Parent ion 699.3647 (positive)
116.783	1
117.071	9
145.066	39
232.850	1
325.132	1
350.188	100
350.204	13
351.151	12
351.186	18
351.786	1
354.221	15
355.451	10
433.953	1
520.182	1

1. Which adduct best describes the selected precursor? [2M+H]+
2. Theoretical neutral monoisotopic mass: 349.1790
3. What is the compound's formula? C21H23N3O2
4. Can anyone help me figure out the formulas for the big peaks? 350.188 C21H24N3O2+, 145.066 C10H9O+, 117.071 C9H9+
5. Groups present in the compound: amide; benzene ring; pyridine; piperidine
6. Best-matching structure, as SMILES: O=C(NC1CCN(C(=O)C2(c3ccccc3)CC2)CC1)c1cccnc1
7. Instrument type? Bruker timsTOF Pro 2
8. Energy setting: 40 eV
9. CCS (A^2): 256.2
